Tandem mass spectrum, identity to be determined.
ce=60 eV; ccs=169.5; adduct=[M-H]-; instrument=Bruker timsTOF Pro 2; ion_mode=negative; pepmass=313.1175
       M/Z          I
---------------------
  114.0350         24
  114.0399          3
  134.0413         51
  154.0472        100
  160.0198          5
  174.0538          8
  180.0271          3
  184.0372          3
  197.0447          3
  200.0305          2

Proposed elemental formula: C15H17F3N2O2. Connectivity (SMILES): Cc1c(NC(=O)C2CCCC(=O)N2C)cccc1C(F)(F)F.
